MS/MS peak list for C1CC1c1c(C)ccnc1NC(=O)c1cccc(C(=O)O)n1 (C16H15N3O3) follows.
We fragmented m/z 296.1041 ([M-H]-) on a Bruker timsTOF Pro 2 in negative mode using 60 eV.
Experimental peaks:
157.0412 2
147.0911 2
146.0610 2
145.0768 31
145.0403 2
143.0606 14
131.0613 100
130.0536 5
105.0230 2
91.0309 3
78.0333 42
76.0181 3
